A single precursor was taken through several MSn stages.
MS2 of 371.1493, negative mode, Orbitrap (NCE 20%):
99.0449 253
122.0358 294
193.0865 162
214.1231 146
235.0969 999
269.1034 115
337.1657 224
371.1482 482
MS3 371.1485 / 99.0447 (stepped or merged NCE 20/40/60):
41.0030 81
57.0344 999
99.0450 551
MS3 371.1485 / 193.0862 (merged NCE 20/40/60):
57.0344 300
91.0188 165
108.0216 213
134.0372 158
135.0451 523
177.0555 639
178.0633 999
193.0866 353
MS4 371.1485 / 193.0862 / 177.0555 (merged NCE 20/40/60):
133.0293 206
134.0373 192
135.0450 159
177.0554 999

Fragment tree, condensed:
C21H23O6-, minus C16H16O4 gives C5H7O2-
C21H23O6-, minus C10H10O3 gives C11H13O3-, minus CH4 gives C10H9O3-
ADDUCT: [M-H]-
FORMULA: C21H24O6
NP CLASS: Shikimates and Phenylpropanoids / Diarylheptanoids
NAME: Tetrahydrocurcumin
SMILES: COc1cc(CCC(=O)CC(=O)CCc2ccc(O)c(OC)c2)ccc1O
